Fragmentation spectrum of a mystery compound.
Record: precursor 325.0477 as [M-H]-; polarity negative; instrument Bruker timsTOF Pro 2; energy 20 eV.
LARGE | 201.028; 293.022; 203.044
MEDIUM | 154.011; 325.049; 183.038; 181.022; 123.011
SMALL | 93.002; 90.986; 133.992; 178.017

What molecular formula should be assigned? C11H13F3N2O4S. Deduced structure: N(C(=O)CNS(=O)(=O)CCOC)c1ccc(F)c(F)c1F.
